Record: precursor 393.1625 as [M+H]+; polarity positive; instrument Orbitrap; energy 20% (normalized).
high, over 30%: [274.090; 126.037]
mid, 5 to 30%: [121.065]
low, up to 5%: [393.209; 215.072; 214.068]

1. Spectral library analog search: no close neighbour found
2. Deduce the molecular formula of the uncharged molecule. C23H24N2O2S
3. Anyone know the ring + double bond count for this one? 13
4. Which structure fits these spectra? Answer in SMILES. COc1ccc(CC(=O)NCC(c2cccs2)N2CCc3ccccc32)cc1
